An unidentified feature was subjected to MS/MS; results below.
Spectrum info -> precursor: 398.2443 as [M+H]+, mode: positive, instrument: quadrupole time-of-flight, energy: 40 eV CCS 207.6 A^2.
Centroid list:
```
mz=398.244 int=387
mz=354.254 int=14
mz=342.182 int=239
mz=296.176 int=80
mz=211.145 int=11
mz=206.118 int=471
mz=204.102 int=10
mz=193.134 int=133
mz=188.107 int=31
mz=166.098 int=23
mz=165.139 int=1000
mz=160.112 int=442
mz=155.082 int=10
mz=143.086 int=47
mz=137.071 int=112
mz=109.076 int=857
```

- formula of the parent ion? C23H32N3O3+
- Formula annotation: C23H31N3O3
- In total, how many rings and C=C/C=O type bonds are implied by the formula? 10
- Which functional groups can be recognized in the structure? carboxylic acid; amide; benzene ring; piperidine; pyrazole
- Structure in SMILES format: n1c(C)c(CC(=O)N2CCC(C(=O)O)(c3ccccc3)CC2)c(C)n1CC(C)C
